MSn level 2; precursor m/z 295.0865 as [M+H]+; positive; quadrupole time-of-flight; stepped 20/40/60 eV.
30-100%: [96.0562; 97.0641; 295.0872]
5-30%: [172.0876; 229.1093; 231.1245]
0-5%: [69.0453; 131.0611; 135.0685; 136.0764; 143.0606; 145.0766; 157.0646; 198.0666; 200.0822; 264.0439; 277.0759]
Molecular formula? C12H14N4O3S
Elucidated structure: CNC(=O)c1ccc(S(=O)(=O)Nc2ccn(C)n2)cc1
